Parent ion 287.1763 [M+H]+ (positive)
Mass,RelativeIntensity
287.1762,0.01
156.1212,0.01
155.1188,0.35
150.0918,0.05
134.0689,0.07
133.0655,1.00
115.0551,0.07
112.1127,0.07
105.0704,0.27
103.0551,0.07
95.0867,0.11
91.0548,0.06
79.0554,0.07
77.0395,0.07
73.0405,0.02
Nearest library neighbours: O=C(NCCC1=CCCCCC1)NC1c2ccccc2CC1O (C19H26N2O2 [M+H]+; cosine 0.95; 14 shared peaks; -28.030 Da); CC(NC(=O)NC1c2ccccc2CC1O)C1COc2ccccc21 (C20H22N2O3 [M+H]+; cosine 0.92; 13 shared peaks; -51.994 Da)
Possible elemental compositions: C14H23FN2O3 (-0.9 ppm), C17H22N2O2 (+3.1 ppm), C16H27ClO2 (-3.3 ppm), C7H20F2N8O2 (+4.5 ppm), C12H23ClN6 (+6.1 ppm); 17 CHNOPSFCl formulas within 10 ppm
Formula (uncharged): C17H22N2O2
Assign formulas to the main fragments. 155.1188 C8H15N2O+, 133.0655 C9H9O+, 115.0551 C9H7+, 105.0704 C8H9+, 95.0867 C7H11+
List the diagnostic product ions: 91.0548 = benzyl/tropylium; 77.0395 = phenyl
Moieties: alcohol; urea; benzene ring
Proper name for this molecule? 1-[(cyclohex-3-en-1-yl)methyl]-3-[(1S,2R)-2-hydroxy-2,3-dihydro-1H-inden-1-yl]urea
Compound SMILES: O=C(NCC1CC=CCC1)NC1c2ccccc2CC1O
Instrument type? Bruker timsTOF Pro 2
CE: stepped 20/40/60 eV
